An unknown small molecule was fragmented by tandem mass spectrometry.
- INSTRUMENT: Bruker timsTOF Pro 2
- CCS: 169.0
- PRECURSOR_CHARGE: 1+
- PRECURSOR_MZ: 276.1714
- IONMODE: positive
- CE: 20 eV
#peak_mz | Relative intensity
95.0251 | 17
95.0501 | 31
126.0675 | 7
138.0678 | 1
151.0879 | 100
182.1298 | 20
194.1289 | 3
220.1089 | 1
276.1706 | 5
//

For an [M+H]+ ion, the uncharged species has mass 276.1714 - 1.0073 = 275.1641 Da.
Considering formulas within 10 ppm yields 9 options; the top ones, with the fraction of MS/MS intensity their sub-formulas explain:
C15H21N3O2 +2.7 ppm, 100%
C13H26NO3P -3.3 ppm, 100%
C8H18FN9O +8.3 ppm, 100%
Coverage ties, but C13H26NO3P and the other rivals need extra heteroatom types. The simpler C15H21N3O2 is right (+2.7 ppm; RDBE 7).
Annotated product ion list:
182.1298 C9H16N3O+, loss of C6H6O
151.0879 C8H11N2O+, loss of C7H11NO
126.0675 C5H8N3O+, loss of C10H14O
95.0501 C6H7O+, loss of C9H15N3O
95.0251 C4H3N2O+, loss of C11H19NO
Each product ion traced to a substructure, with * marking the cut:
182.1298 *N(C)C(=O)c1cnn(C(C)(C)C)c1
151.0879 *C(=O)c1cnn(C(C)(C)C)c1
126.0675 *N(C)C(=O)c1cnn(*)c1
95.0501 *Cc1ccoc1C
Correct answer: Cc1occc1CN(C)C(=O)c1cnn(C(C)(C)C)c1 with formula C15H21N3O2
